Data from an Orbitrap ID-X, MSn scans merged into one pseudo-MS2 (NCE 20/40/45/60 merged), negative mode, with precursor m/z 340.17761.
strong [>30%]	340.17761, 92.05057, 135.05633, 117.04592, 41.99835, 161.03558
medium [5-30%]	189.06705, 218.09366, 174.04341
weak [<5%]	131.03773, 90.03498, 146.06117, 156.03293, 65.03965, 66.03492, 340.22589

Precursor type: [M-H]-
What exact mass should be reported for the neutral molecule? 341.1852
Q: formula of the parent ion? C18H22N5O2-
Fragment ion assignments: 161.03558 C8H5N2O2-; 135.05633 C7H7N2O-; 117.04592 C7H5N2-; 92.05057 C6H6N-; 41.99835 CNO-
Fragment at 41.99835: CNO-
Lost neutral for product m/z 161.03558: C10H17N3
Peaks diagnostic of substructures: 41.99835 = cyanate
Which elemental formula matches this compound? C18H23N5O2
From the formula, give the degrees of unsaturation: 10
Substructures: amide; tertiary amine; benzene ring; imidazole
Top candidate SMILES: CCn1cnc2c1CCN(C(C)C(=O)Nc1ccc(C(N)=O)cc1)C2
